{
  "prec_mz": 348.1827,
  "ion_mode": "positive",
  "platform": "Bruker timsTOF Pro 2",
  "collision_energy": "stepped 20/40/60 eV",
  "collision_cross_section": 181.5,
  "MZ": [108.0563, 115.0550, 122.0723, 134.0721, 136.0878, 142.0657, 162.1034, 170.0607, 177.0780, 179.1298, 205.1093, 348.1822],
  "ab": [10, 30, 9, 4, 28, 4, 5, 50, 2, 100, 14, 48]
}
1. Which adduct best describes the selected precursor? [M+H]+
2. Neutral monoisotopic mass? 347.1746
3. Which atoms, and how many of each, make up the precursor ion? C20H22N5O+
4. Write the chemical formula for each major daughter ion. 179.1298 C9H15N4+, 170.0607 C11H8NO+, 136.0878 C7H10N3+
5. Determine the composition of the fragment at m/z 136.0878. C7H10N3+
6. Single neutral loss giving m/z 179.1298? C11H7NO
7. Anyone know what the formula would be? C20H21N5O
8. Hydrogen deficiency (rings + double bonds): 13
9. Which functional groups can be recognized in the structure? amide, aniline nitrogen, benzene ring
10. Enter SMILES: C(=O)(c1ccc(-c2ccccc2)[nH]1)N1CCCN(c2cccnn2)CC1
